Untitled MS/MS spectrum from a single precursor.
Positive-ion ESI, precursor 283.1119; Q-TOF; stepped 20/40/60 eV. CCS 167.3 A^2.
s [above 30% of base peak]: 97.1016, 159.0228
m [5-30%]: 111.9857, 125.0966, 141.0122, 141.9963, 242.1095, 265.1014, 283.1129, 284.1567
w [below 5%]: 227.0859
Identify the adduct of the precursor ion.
[M+H]+
Formula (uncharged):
C13H18N2O3S
Inferred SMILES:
OC(=O)c1csc(CNC(=O)C2CCCC(C)C2)n1
